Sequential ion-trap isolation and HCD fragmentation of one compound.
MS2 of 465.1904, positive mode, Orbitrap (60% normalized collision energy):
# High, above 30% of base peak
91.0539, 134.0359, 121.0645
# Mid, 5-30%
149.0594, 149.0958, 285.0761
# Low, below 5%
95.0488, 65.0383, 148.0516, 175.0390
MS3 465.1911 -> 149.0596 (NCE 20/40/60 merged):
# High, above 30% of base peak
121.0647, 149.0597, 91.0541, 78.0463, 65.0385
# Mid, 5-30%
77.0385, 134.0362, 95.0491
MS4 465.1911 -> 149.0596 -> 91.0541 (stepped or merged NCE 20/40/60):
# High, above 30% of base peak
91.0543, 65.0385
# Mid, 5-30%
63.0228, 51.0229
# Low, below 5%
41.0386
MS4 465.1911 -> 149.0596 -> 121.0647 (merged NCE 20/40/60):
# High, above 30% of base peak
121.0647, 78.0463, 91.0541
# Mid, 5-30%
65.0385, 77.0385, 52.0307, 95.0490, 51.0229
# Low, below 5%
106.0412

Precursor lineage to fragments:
C27H29O7+ -(C18H20O5)-> C9H9O2+ -(C2H2O2)-> C7H7+
C27H29O7+ -(C18H20O5)-> C9H9O2+ -(CO)-> C8H9O+
Precursor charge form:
[M+H-H2O]+
MolecularFormula:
C27H30O8
Give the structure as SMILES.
CCOC(=O)C(Oc1ccccc1OC)C(O)c1cc(OC)c(OCc2ccccc2)c(OC)c1
